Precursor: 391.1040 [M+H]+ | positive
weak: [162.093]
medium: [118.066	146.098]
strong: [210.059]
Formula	C18H16F2N4O2S
Smiles	c1c(F)c(F)cc2ncnc(NCc3ccc(N4CCCS4(=O)=O)cc3)c12
Instrument	Bruker timsTOF Pro 2
Collision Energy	40 eV
Ccs	191.5
